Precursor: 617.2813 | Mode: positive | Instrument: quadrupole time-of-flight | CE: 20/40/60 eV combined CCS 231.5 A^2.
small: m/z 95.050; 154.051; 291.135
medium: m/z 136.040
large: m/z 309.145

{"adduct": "[2M+H]+", "neutral_mass": "308.1372", "formula": "C15H20N2O5", "fragments": "309.145 C15H21N2O5+; 154.051 C7H8NO3+; 136.040 C7H6NO2+", "smiles": "Cn1cc(C(=O)NCC(C(=O)O)C2CCOCC2)ccc1=O"}
